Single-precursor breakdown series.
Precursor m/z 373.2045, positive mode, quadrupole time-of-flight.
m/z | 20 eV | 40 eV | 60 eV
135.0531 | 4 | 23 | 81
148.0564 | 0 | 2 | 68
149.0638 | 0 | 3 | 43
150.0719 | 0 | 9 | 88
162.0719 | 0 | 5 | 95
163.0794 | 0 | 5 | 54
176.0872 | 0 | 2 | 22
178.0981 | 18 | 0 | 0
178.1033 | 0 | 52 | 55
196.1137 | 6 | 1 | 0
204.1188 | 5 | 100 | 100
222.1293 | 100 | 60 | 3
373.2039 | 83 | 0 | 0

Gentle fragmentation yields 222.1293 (C13H17FNO+) as the main ion, while stronger fragmentation makes 204.1188 (C13H15FN+) the main ion.
Question: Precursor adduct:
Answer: [M+H]+
Question: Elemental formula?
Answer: C20H25FN4O2
Question: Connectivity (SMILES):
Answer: CC(NC(=O)c1n[nH]c2c1CCC2)c1cc(F)ccc1N1CCC(O)CC1
